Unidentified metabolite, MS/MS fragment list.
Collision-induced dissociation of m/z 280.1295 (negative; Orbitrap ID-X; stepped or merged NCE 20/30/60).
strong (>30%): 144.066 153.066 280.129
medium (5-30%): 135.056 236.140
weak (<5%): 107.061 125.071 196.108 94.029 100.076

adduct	[M-H]-
formula	C13H19N3O4
smiles	OC(=O)CC1CN(C(=O)Cc2c(C)n[nH]c2C)CCO1
name	2-{4-[2-(3,5-dimethyl-1H-pyrazol-4-yl)acetyl]morpholin-2-yl}acetic acid
